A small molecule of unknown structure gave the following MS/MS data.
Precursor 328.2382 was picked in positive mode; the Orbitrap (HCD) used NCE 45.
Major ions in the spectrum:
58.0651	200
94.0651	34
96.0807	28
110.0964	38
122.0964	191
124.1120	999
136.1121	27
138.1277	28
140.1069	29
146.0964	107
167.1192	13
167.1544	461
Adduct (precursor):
[M+H]+
Provide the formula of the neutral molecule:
C20H29N3O
Report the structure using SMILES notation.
CN1CCCC2(CCN(CC(=O)Nc3ccc4c(c3)CCC4)C2)C1
